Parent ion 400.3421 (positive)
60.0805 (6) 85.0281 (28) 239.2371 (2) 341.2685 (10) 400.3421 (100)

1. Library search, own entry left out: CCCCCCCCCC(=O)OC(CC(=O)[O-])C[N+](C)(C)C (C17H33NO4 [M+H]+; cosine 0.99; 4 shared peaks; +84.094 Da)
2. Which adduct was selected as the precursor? [M]+
3. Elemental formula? C23H46NO4+
4. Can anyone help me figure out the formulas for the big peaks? 341.2685 C20H37O4+, 85.0281 C4H5O2+, 60.0805 C3H10N+
5. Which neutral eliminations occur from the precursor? C3H9N (trimethylamine) to 341.2685
6. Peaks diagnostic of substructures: 85.0281 = acylcarnitine marker; 60.0805 = protonated trimethylamine
7. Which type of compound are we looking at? Lipids and lipid-like molecules > Fatty Acyls > Fatty acid esters
8. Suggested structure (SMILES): CCCCCCCCCCCCCCCC(=O)OC(CC(=O)O)C[N+](C)(C)C
9. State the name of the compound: Palmitoylcarnitine
10. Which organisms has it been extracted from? Homo sapiens
11. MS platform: Orbitrap ID-X
12. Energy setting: 20% (normalized)
